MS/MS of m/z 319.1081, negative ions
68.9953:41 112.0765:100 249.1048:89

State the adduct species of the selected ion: [M-H]-. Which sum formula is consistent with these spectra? C14H16F4N2O2. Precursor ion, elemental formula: C14H15F4N2O2-. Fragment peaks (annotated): 249.1048 C13H14FN2O2-; 112.0765 C6H10NO-; 68.9953 CF3-. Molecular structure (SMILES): C1CN(C(=O)Nc2cccc(F)c2)CCC1C(O)C(F)(F)F. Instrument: Orbitrap ID-X. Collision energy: NCE 30.
